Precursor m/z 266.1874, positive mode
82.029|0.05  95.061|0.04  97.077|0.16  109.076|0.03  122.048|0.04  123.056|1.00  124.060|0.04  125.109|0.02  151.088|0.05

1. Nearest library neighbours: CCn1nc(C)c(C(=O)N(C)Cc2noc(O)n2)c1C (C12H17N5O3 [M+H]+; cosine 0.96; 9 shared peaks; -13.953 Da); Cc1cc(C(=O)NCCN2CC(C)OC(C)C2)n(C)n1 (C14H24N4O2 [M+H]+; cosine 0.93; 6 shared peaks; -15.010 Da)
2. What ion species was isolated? [M+H]+
3. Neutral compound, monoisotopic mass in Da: 265.1790
4. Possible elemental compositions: C7H23N9S (+1.5 ppm), C14H23N3O2 (+4.1 ppm), C11H27N3O2S (-8.6 ppm), C7H20FN9O (+10.0 ppm); 9 CHNOPSFCl formulas within 10 ppm
5. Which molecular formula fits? C14H23N3O2
6. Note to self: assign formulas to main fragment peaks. 151.088 C8H11N2O+, 123.056 C6H7N2O+, 97.077 C5H9N2+
7. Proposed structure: CCn1nc(C)c(C(=O)NCC2CCCOC2)c1C
8. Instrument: Bruker timsTOF Pro 2
9. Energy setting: 60 eV
10. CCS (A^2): 166.6
